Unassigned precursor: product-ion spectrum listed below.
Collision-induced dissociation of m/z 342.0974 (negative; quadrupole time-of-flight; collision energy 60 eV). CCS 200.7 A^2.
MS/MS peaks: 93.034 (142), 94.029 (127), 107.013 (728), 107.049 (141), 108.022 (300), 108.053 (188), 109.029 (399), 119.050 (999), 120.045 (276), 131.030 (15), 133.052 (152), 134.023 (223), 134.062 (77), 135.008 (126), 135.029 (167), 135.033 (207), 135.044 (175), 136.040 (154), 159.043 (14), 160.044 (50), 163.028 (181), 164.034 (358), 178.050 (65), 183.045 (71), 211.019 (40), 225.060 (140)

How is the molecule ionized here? [M-H]-. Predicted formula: C18H17NO6. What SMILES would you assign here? O=C(NC(Cc1ccc(O)cc1)C(=O)O)c1ccc2c(c1)OCCO2. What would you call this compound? 2-[(2,3-dihydro-1,4-benzodioxin-6-yl)formamido]-3-(4-hydroxyphenyl)propanoic acid.
